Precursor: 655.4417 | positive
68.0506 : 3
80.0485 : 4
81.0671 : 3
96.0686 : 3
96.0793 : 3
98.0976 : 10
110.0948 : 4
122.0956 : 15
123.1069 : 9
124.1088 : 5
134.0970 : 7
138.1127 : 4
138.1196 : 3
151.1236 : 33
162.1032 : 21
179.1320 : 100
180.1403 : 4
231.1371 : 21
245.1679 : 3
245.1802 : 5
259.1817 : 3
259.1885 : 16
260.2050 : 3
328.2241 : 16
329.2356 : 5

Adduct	[2M+H]+
Formula	C17H25N7
Fragments	328.2241 C17H26N7+, 231.1371 C11H15N6+, 162.1032 C9H12N3+, 98.0976 C6H12N+, 80.0485 C5H6N+
Smiles	c1cn(CC2CCCCN2Cc2nnc(C3CC3)n2C2CC2)nn1
Instrument	Bruker timsTOF Pro 2
Collision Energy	60 eV
Ccs	246.6
